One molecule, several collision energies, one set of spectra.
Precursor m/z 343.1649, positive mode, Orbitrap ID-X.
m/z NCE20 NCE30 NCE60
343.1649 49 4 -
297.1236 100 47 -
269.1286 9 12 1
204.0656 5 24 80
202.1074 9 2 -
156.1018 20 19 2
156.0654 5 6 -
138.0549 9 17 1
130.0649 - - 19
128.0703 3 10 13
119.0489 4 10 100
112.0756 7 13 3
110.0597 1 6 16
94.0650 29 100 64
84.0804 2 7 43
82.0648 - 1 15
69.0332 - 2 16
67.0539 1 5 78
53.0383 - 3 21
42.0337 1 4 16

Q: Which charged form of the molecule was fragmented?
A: [M+H]+
Q: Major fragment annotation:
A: 297.1236 C17H17N2O3+; 269.1286 C16H17N2O2+; 156.1018 C8H14NO2+; 138.0549 C7H8NO2+; 130.0649 C9H8N+; 128.0703 C6H10NO2+; 112.0756 C6H10NO+; 110.0597 C6H8NO+
Q: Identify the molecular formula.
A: C19H22N2O4
Q: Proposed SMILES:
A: CCOC(=O)C1CCCN(C(=O)c2cc(-c3ccc(C)cc3)on2)C1
Q: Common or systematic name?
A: ethyl 1-[5-(4-methylphenyl)-1,2-oxazole-3-carbonyl]piperidine-3-carboxylate
